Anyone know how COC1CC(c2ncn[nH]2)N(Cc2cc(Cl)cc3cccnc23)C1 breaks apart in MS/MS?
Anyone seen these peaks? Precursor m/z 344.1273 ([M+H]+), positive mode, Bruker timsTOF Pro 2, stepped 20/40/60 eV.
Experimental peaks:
176.027:100[C10H7ClN+] 344.128:54[C17H19ClN5O+] 141.058:36[C10H7N+] 243.069:15[C14H12ClN2+] 275.095:8[C15H16ClN2O+] 140.050:3[C10H6N+] 135.067:3[C6H7N4+]
Collision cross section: 175.8
